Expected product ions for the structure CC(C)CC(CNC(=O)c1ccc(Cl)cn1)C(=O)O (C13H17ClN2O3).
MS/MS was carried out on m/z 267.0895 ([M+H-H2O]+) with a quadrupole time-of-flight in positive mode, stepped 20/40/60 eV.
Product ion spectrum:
76.018 | 153 (C5H2N+) / 77.038 | 417 (C6H5+) / 91.055 | 150 (C7H7+) / 92.026 | 197 / 93.070 | 635 (C7H9+) / 107.049 | 202 (C7H7O+) / 111.081 | 546 (C7H11O+) / 111.995 | 991 (C5H3ClN+) / 135.044 | 1000 (C8H7O2+) / 139.990 | 350 (C6H3ClNO+) / 169.017 | 385 (C7H6ClN2O+)
Collision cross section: 159.7
